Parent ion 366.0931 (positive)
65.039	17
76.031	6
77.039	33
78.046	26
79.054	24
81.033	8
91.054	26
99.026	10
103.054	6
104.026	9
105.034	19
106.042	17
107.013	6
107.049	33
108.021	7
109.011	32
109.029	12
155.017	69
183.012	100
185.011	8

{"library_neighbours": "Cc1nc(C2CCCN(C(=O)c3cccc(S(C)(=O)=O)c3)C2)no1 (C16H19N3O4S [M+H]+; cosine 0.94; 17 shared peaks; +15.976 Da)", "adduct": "[M+H]+", "neutral_mass": "365.0852", "candidate_formulas": "C18H20ClNO3S (+1.6 ppm), C16H11N7O4 (-3.9 ppm), C16H19ClF3NOS (+8.3 ppm); 122 CHNOPSFCl formulas within 10 ppm", "formula": "C18H20ClNO3S", "fragments": "183.012 C8H7O3S+, 155.017 C7H7O2S+, 77.039 C6H5+", "diagnostic_ions": "105.034 = benzoyl; 91.054 = benzyl/tropylium; 77.039 = phenyl", "smiles": "CCc1ccc(Cl)c(CC)c1NC(=O)c1cccc(S(C)(=O)=O)c1", "instrument": "Bruker timsTOF Pro 2", "collision_energy": "60 eV", "ccs": "189.1"}
